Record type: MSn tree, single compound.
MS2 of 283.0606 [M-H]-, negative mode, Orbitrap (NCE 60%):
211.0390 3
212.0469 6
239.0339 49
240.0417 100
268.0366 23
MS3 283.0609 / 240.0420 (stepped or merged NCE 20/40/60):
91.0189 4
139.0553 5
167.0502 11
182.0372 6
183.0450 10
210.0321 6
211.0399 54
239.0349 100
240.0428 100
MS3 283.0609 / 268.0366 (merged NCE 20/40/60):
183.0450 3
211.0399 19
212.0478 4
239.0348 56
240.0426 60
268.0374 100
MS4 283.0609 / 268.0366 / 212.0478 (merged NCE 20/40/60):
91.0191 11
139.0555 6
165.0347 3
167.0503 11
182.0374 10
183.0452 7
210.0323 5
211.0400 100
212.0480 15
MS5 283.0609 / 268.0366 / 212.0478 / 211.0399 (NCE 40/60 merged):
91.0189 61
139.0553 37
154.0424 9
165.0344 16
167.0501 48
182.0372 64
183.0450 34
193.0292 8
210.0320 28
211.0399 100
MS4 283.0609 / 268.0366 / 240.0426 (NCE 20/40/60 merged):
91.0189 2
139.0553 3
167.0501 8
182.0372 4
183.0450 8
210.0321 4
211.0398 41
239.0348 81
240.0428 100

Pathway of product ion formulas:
C16H11O5-, minus C2H3O gives C14H8O4-
C16H11O5-, minus CH3 gives C15H8O5-, minus C2O2 gives C13H8O3-, minus H gives C13H7O3-
C16H11O5-, minus CH3 gives C15H8O5-, minus CO gives C14H8O4-
1. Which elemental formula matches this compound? C16H12O5
2. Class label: Benzenoids > Anthracenes
3. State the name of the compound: Obtusifolin
4. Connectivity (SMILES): C1(=O)c2cccc(O)c2C(=O)c2c1cc(C)c(O)c2OC
5. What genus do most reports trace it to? Senna
